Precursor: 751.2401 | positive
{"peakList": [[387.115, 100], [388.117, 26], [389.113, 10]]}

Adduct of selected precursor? [2M+Na]+. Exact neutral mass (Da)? 364.1257. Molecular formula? C18H21FN2O3S. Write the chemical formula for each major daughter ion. 387.115 C18H21FN2NaO3S+. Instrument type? Bruker timsTOF Pro 2. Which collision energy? 40 eV. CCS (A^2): 283.2.
